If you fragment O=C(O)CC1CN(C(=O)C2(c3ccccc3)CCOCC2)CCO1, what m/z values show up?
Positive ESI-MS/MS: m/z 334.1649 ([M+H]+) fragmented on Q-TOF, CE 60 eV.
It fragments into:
strong (>30%): 91.0545 [C7H7+] 103.0545 [C8H7+] 105.0704 [C8H9+] 131.0856 [C10H11+]
medium (5-30%): 115.0547 [C9H7+] 116.0623 [C9H8+] 117.0704 [C9H9+] 128.0623 [C10H8+] 129.0704 [C10H9+] 143.0878 [C11H11+]
weak (<5%): 77.0381 [C6H5+] 86.0602 [C4H8NO+] 127.0555 [C10H7+] 141.0691 [C11H9+]
CCS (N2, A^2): 170.5
